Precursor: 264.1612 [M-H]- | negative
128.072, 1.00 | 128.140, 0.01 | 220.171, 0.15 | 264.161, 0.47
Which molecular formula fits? C15H23NO3
Can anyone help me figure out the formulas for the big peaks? 220.171 C14H22NO-, 128.072 C6H10NO2-
Which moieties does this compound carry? carboxylic acid, amide, piperidine
Suggested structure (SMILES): CC1CCC(=CC(=O)N2CCCC(C(=O)O)C2)CC1
Best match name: 1-[2-(4-methylcyclohexylidene)acetyl]piperidine-3-carboxylic acid
Which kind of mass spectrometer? Bruker timsTOF Pro 2
Energy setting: 20 eV
CCS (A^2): 167.7
